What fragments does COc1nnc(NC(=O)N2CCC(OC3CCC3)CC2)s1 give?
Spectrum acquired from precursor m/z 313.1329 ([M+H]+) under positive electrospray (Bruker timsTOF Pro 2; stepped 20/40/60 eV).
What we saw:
strong (>30%): 84.0810 156.1387 158.0024
medium (5-30%): 128.0707 138.1280 313.1337
weak (<5%): 85.9695 90.0010 110.0967 114.9964 125.9756 159.9981
